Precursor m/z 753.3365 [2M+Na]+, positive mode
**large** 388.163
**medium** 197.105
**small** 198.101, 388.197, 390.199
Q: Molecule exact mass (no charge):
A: 365.1739
Q: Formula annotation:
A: C21H23N3O3
Q: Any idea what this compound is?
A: 1-[1-(1,3-dioxaindan-5-yl)ethyl]-3-ethyl-3-[(1H-indol-5-yl)methyl]urea
Q: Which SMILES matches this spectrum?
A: CCN(Cc1ccc2[nH]ccc2c1)C(=O)NC(C)c1ccc2c(c1)OCO2
Q: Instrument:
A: Bruker timsTOF Pro 2
Q: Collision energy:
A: 60 eV
Q: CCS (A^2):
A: 258.5
